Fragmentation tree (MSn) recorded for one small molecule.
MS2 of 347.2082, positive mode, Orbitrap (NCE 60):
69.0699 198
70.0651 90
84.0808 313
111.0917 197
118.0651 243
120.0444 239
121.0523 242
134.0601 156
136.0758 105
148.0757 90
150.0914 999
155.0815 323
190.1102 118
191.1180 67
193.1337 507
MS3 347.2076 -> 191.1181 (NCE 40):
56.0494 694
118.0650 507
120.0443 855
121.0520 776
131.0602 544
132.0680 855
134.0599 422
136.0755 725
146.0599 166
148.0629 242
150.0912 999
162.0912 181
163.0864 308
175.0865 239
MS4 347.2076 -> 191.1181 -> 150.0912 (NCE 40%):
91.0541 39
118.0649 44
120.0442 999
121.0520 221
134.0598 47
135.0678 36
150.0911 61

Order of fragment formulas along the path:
C18H27N4O3+ -(C7H12N2O2)-> C11H15N2O+ -(C2H3N)-> C9H12NO+
Question: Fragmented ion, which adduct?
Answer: [M+H]+
Question: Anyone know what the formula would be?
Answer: C18H26N4O3
Question: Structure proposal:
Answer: COc1ccccc1N1CCN(C(=O)NC2CCCCNC2=O)CC1
